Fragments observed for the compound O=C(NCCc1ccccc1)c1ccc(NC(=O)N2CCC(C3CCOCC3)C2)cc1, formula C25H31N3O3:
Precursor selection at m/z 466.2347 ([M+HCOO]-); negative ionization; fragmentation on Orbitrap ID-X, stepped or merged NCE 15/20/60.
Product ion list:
420.230 | 100 = C25H30N3O3-
316.167 | 3 = C17H22N3O3-
265.098 | 20 = C16H13N2O2-
161.035 | 12 = C8H5N2O2-
118.029 | 7 = C7H4NO-
92.050 | 14 = C6H6N-
44.998 | 7
41.998 | 13 = CNO-
